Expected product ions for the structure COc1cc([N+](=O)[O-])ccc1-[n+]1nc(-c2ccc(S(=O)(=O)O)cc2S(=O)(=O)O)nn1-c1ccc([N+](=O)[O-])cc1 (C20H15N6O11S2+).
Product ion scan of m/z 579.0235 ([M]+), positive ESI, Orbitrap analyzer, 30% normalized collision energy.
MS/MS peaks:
180.040  100 | 94.041  89 | 150.030  86 | 140.034  34 [C6H6NO3+] | 66.046  24 | 92.025  23 | 65.038  4 | 121.028  4 [C7H5O2+] | 105.033  4 [C7H5O+] | 78.046  3 [C6H6+] | 75.023  3 [C6H3+] | 77.038  3 [C6H5+].
